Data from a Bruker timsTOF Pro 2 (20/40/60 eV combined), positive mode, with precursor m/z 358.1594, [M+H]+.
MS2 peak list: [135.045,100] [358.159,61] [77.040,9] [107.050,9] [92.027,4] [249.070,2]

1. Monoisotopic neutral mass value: 357.1511
2. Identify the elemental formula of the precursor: C19H24N3O2S+
3. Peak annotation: 135.045 C8H7O2+; 107.050 C7H7O+; 77.040 C6H5+
4. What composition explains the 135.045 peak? C8H7O2+
5. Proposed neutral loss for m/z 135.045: C11H17N3S
6. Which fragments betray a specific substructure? 135.045 = methylenedioxybenzyl or methoxybenzoyl; 77.040 = phenyl
7. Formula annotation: C19H23N3O2S
8. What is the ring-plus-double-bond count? 10
9. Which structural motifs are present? amide; methoxy; secondary amine; benzene ring; piperidine; thiazole
10. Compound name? N-{6-azaspiro[2.5]octan-1-yl}-4-methoxy-N-[(1,3-thiazol-2-yl)methyl]benzamide
11. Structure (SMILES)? COc1ccc(C(=O)N(Cc2nccs2)C2CC23CCNCC3)cc1
